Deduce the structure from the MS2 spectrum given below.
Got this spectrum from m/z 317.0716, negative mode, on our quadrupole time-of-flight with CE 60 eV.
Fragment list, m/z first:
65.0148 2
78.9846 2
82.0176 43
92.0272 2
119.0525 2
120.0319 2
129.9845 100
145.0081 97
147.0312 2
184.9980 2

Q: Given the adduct [M-H]-, what is the neutral mass? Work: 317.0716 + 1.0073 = 318.0789 Da.
74 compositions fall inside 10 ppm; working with C14H14N4O3S (+0.7 ppm; RDBE 10).
Fragment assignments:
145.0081 C4H5N2O2S-, loss of C10H8N2O
129.9845 C3H2N2O2S-, loss of C11H11N2O
82.0176 C3H2N2O-, loss of C11H11N2O2S
Structural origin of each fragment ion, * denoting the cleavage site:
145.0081 *n1ccnc1S(C)(=O)=O
129.9845 *n1ccnc1S(*)(=O)=O
With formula C14H14N4O3S, the structure that explains the spectrum is CS(=O)(=O)c1nccn1Cc1nc(Cc2ccccc2)no1.
